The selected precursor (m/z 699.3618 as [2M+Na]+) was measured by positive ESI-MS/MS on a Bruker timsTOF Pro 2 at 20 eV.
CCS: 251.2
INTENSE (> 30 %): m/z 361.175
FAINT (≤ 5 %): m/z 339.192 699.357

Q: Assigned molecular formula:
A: C18H22N6O
